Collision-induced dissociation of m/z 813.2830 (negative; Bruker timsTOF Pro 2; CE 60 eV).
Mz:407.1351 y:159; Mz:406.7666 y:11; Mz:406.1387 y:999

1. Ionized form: [2M-H]-
2. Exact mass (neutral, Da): 407.1457
3. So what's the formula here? C20H20F3N3O3
